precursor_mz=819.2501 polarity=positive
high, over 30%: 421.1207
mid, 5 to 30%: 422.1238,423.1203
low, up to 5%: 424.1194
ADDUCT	[2M+Na]+
NEUTRAL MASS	398.1300
FORMULA	C21H22N2O4S
INSTRUMENT	Bruker timsTOF Pro 2
COLLISION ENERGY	20 eV
CCS	277.9
